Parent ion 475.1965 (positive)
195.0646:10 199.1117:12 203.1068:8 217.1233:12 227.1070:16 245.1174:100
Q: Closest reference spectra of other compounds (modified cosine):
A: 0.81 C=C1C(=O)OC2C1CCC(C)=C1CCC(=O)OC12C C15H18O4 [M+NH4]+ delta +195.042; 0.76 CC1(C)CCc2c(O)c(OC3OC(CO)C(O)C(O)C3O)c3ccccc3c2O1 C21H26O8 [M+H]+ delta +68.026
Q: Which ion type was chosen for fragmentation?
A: [M+H]+
Q: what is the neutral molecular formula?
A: C25H30O9
Q: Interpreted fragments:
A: 245.1174 C15H17O3+, 227.1070 C15H15O2+, 217.1233 C14H17O2+, 199.1117 C14H15O+, 195.0646 C10H11O4+
Q: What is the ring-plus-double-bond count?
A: 11
Q: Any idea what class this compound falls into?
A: Prenol lipids / Terpene lactones
Q: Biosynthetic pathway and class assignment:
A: Terpenoids; Sesquiterpenoids; Guaiane sesquiterpenoids
Q: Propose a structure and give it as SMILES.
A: C=C1CC(OC(=O)C(=CCO)COC(=O)C(C)=CCO)C2C(=C)C(=O)OC2C2C(C)C(=O)CC12
Q: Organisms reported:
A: Perityle vaseyi, Perityle emoryi
Q: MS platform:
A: Orbitrap ID-X
Q: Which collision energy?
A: NCE 20%
